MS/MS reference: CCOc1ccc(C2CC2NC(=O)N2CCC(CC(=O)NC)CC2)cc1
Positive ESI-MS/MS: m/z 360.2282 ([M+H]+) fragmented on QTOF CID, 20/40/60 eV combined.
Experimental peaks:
> 30 %	183.1138 [C9H15N2O2+] 126.0921 [C7H12NO+] 161.0971 [C11H13O+]
5–30 %	133.0658 [C9H9O+] 140.1078 [C8H14NO+] 82.0662 [C5H8N+] 360.2297 [C20H30N3O3+] 135.0813 [C9H11O+]
